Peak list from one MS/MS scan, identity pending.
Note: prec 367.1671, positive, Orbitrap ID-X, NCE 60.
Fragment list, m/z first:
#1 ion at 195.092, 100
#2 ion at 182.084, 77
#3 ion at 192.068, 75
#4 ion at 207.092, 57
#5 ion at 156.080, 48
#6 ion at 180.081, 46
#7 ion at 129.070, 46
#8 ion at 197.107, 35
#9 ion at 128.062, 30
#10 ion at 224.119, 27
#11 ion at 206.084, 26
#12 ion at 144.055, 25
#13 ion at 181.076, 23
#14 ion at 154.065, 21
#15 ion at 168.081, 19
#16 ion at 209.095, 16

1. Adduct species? [M+H]+
2. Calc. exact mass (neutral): 366.1593
3. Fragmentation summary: 224.119 C14H14N3+, 207.092 C14H11N2+, 206.084 C14H10N2+, 182.084 C12H10N2+, 181.076 C12H9N2+, 156.080 C11H10N+, 129.070 C10H9+, 128.062 C10H8+
4. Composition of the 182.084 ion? C12H10N2+
5. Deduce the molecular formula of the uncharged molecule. C22H18N6
6. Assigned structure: Cc1cc(C=CC#N)cc(C)c1Nc1ccnc(Nc2ccc(C#N)cc2)n1
7. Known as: Rilpivirine
